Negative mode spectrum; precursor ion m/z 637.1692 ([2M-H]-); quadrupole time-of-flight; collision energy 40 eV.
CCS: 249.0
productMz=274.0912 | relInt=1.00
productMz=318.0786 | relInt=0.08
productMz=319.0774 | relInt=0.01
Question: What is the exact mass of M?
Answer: 319.0878
Question: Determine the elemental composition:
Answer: C16H17NO4S
Question: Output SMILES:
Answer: O=C(COC1CCCC1)Nc1ccc2sc(C(=O)O)cc2c1
